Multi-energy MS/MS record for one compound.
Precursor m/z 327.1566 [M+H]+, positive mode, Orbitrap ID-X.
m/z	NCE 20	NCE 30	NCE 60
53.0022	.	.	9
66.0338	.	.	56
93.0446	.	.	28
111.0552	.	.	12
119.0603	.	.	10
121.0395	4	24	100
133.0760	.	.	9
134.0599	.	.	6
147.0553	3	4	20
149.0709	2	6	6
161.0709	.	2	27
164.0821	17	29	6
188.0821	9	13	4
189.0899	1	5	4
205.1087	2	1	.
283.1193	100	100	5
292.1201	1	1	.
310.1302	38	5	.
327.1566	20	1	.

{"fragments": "310.1302 C16H16N5O2+, 188.0821 C10H10N3O+, 164.0821 C8H10N3O+, 161.0709 C9H9N2O+, 147.0553 C8H7N2O+, 121.0395 C6H5N2O+, 119.0603 C7H7N2+, 111.0552 C5H7N2O+", "formula": "C16H18N6O2", "smiles": "Cc1ncncc1C(=O)N1CCN(c2ncccc2C(N)=O)CC1"}
